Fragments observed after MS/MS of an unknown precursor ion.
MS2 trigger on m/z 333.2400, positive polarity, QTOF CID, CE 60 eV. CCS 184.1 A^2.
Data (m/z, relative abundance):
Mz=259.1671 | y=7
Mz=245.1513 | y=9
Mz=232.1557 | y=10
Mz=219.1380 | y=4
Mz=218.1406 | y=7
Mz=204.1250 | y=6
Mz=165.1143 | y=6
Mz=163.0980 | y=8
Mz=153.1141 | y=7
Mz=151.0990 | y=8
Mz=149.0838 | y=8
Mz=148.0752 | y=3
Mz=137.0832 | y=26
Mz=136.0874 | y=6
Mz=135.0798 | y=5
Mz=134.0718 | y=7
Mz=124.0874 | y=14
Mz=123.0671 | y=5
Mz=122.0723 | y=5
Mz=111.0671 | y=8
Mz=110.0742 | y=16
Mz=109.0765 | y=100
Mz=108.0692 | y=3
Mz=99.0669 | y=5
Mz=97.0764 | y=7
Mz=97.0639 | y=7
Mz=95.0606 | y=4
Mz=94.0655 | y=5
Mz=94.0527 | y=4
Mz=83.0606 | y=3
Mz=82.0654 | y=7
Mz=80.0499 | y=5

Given [M+H]+, one obtains M = 333.2400 - 1.0073 = 332.2327 Da.
There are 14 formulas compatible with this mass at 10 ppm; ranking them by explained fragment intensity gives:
C17H28N6O +0.8 ppm, 100%
C17H33FN2OS +8.9 ppm, 89%
C15H33N4O2P -4.2 ppm, 77%
C14H29FN6O2 -2.6 ppm, 65%
C14H32N6OS -9.4 ppm, 61%
For C17H28N6O, m/z 219.1380 corresponds to C10H15N6+; C17H33FN2OS offers no such fragment.
C17H28N6O explains the most fragment signal, so it is taken as the formula (+0.8 ppm, 7 rings plus double bonds).
Product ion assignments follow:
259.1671 C13H19N6+, loss of C4H10O
245.1513 C12H17N6+, loss of C5H12O
163.0980 C8H11N4+, loss of C9H18N2O
151.0990 C7H11N4+, loss of C10H18N2O
149.0838 C7H9N4+, loss of C10H20N2O
137.0832 C6H9N4+, loss of C11H20N2O
111.0671 C4H7N4+, loss of C13H22N2O
109.0765 C6H9N2+, loss of C11H20N4O
97.0639 C6H9O+, loss of C11H20N6
Formula C17H28N6O - structure CC1(C)CN(c2nnc(Cn3nc(C)cc3C)n2C)CC(C)(C)O1.
